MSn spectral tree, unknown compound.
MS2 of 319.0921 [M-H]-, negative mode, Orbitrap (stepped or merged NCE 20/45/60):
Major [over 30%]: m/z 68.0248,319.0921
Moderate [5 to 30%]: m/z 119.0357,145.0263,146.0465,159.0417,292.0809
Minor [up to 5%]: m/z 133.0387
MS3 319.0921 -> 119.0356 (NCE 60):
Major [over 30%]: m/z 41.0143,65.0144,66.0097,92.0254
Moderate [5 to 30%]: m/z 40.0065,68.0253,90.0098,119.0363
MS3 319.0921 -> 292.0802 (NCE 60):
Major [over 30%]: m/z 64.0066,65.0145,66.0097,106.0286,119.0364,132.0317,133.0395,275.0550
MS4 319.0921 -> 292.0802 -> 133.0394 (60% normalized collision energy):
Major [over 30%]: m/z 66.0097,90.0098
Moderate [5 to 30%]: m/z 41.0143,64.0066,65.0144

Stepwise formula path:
C14H10F3N6- -(CHN)-> C13H9F3N5-
Chemical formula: C14H11F3N6. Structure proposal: FC(F)(F)c1cccc(CNc2cc(-n3cncn3)ncn2)c1.
